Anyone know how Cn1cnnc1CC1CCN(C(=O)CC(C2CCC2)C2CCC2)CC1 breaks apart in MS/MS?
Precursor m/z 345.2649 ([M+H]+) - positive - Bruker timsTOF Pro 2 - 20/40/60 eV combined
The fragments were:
BEGIN PEAKS
79.0551; 4%,
81.0706; 10%,
98.0718; 3%,
110.0719; 9%,
136.0873; 4%,
164.1187; 50%,
181.1455; 100%,
345.2658; 58%
END PEAKS
CCS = 189.4
